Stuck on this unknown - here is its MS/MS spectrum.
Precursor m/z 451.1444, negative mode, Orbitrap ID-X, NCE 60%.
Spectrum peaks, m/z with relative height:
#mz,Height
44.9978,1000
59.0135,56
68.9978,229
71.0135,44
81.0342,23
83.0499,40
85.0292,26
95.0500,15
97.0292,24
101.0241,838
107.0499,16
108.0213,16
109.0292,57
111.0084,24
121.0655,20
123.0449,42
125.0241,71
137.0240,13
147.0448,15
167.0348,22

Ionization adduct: [M+HCOO]-. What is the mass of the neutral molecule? 406.1475. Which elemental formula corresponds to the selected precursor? C18H27O13-. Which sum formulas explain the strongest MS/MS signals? 101.0241 C4H5O3-, 68.9978 C3HO2-, 44.9978 CHO2-. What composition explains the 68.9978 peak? C3HO2-. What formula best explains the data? C17H26O11. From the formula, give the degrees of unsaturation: 5. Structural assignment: COC(=O)C1=COC(OC2OC(CO)C(O)C(O)C2O)C2C1C(O)CC2(C)O. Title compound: Shanzhiside methyl ester.
